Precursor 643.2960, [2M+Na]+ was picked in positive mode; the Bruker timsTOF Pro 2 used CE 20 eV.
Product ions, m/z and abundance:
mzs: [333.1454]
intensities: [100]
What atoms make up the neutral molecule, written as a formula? C15H22N2O5
Formula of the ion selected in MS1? C30H44N4NaO10+
